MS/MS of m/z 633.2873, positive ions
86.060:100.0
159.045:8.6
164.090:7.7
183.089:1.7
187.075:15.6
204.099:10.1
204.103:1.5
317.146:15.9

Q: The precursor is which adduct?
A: [2M+H]+
Q: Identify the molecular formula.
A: C15H19F3N2O2
Q: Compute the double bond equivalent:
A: 6
Q: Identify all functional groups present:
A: amide, alcohol, secondary amine, benzene ring, pyrrolidine, trifluoromethyl
Q: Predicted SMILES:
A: c1cc(CC(C)NC(=O)C2CC(O)CN2)ccc1C(F)(F)F
Q: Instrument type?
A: Bruker timsTOF Pro 2
Q: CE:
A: 60 eV
Q: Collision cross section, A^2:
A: 223.4
